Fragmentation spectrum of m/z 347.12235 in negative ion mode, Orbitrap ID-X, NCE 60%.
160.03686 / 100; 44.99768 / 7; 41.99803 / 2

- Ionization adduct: [M+HCOO]-
- Determine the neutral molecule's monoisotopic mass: 302.1242
- Write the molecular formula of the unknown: C14H17F3N2O2
- Report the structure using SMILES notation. O=C(NCCC(O)C1CC1)Nc1cccc(C(F)(F)F)c1
